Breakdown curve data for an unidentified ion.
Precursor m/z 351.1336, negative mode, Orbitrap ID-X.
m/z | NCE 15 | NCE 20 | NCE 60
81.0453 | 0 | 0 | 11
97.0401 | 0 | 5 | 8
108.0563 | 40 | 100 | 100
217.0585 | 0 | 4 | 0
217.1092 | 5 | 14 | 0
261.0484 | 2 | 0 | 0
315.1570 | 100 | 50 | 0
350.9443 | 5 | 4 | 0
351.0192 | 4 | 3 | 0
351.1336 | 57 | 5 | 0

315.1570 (C15H19N6O2-) is most intense at low collision energy but is overtaken by 108.0563 (C5H6N3-) at high collision energy.
{"adduct": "[M+Cl]-", "fragments": "315.1570 C15H19N6O2-, 217.1092 C11H13N4O-, 108.0563 C5H6N3-, 81.0453 C4H5N2-", "formula": "C15H20N6O2", "smiles": "Cc1ncc(NC(=O)NC2CCCC2Oc2cnn(C)c2)cn1", "name": "rac-3-[(1R,2S)-2-[(1-methyl-1H-pyrazol-4-yl)oxy]cyclopentyl]-1-(2-methylpyrimidin-5-yl)urea"}
